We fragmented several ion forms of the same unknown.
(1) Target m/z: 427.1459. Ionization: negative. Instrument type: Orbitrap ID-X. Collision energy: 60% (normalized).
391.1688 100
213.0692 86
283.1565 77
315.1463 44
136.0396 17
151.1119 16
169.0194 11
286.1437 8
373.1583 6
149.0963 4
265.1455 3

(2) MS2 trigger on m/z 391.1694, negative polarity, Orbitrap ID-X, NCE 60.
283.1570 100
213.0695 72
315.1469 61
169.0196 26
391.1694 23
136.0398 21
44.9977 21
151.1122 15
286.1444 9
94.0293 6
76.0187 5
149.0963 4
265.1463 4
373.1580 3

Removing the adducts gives 392.1765 from 427.1459 as [M+Cl]-; 392.1767 from 391.1694 as [M-H]-.
1. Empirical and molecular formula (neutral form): C20H28N2O4S
2. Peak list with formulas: from the [M+Cl]- precursor, 391.1688 C20H27N2O4S-; 373.1583 C20H25N2O3S-; 151.1119 C10H15O-; 149.0963 C10H13O-
3. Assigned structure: Cc1ccc(S(=O)(=O)N(C)C)cc1NC(=O)C12CCC(C)(C(=O)C1)C2(C)C
